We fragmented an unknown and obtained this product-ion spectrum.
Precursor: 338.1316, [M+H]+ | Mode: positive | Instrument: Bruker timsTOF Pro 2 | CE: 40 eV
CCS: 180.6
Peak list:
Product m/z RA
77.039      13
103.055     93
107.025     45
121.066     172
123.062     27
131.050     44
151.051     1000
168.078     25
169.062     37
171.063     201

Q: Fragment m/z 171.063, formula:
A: C9H9F2O+
Q: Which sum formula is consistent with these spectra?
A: C16H17F2N3O3
Q: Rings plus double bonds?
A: 9
Q: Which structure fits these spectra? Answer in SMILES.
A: c1(OC(F)F)cccc(C(C)NC(=O)c2cn3c(n2)COCC3)c1
Q: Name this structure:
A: N-{1-[3-(difluoromethoxy)phenyl]ethyl}-5H,6H,8H-imidazo[2,1-c][1,4]oxazine-2-carboxamide
